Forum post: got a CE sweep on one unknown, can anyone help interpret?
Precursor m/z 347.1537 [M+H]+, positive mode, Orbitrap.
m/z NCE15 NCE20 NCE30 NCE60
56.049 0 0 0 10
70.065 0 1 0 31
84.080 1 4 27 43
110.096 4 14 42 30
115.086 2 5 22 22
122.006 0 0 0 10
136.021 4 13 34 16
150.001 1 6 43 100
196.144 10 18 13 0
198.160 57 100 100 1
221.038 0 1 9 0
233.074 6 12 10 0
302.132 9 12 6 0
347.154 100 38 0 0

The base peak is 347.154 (C17H23N4O2S+) when the collision energy is low and 150.001 (C7H4NOS+) when it is high.
- Product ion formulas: 302.132 C16H20N3OS+, 233.074 C12H13N2OS+, 198.160 C10H20N3O+, 196.144 C10H18N3O+, 150.001 C7H4NOS+, 122.006 C6H4NS+, 115.086 C5H11N2O+, 110.096 C7H12N+
- Formula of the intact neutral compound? C17H22N4O2S
- Which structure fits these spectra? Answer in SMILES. NC(=O)C1CCCN1C1CCN(C(=O)c2cc3ccsc3[nH]2)CC1
